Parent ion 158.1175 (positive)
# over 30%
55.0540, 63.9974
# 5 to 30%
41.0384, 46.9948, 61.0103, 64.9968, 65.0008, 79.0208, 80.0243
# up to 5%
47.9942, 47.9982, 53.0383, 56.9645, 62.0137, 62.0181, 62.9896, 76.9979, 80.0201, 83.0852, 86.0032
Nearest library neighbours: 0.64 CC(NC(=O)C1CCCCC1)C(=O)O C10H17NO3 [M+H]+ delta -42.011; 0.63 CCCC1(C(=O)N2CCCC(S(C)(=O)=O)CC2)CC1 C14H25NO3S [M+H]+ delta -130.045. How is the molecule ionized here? [M+H]+. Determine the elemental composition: C8H15NO2. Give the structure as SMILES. O=C(O)CNC1CCCCC1. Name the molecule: N-cyclohexylglycine. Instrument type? Orbitrap ID-X. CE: 60% (normalized).
